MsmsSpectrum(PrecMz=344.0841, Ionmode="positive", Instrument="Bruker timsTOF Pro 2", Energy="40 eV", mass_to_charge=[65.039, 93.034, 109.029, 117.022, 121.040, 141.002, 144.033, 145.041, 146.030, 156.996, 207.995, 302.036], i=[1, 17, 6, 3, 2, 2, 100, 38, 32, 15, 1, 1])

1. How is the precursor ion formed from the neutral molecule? [M+H]+
2. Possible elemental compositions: C18H15FNO3P (-1.6 ppm), C14H18ClN3O3S (+3.2 ppm), C10H14FN9S2 (-8.6 ppm); 94 CHNOPSFCl formulas within 10 ppm
3. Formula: C14H18ClN3O3S
4. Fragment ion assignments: 156.996 C6H5O3S+, 144.033 C5H7ClN3+, 117.022 C4H6ClN2+, 93.034 C6H5O+
5. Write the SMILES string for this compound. Cc1nn(C)c(NS(=O)(=O)c2ccc(OC(C)C)cc2)c1Cl
6. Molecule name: N-(4-chloro-1,3-dimethyl-1H-pyrazol-5-yl)-4-(propan-2-yloxy)benzene-1-sulfonamide
